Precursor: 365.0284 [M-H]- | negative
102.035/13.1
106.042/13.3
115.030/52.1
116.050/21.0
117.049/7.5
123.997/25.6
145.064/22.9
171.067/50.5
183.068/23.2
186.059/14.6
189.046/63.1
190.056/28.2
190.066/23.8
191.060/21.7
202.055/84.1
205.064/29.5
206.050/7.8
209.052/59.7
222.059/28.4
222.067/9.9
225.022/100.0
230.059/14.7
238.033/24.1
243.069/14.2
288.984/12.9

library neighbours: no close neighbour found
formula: C15H12ClFN4O2S
fragments: 171.067 C9H7N4-
groups: aniline nitrogen, sulfonamide, benzene ring, aryl fluoride, aryl chloride
smiles: Cc1nc(-c2cccc(NS(=O)(=O)c3c(F)cccc3Cl)c2)n[nH]1
name: 2-chloro-6-fluoro-N-[3-(5-methyl-1H-1,2,4-triazol-3-yl)phenyl]benzene-1-sulfonamide
instrument: Bruker timsTOF Pro 2
collision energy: 60 eV
ccs: 251.7
